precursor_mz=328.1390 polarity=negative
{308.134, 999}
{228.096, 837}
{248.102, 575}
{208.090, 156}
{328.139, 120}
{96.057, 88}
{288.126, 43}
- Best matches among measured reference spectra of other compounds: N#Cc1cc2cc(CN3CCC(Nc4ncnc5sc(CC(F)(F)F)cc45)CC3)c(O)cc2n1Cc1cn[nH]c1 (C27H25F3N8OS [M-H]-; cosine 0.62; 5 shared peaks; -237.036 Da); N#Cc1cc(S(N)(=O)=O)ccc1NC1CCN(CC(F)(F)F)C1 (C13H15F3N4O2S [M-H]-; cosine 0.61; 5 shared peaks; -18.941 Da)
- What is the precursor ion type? [M-H]-
- Formula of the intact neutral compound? C14H18F3N5O
- Which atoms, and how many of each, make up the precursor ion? C14H17F3N5O-
- Which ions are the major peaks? 308.134 C14H16F2N5O-; 248.102 C10H13F3N3O-; 228.096 C10H12F2N3O-; 208.090 C10H11FN3O-; 96.057 C4H6N3-
- SMILES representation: c1(C(C)C(=O)NCc2ncc[nH]2)c(C)nn(CC(F)(F)F)c1C
- Name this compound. 2-[3,5-dimethyl-1-(2,2,2-trifluoroethyl)-1H-pyrazol-4-yl]-N-[(1H-imidazol-2-yl)methyl]propanamide
- Which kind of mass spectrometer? Bruker timsTOF Pro 2
- Collision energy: 20 eV
- CCS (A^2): 171.8
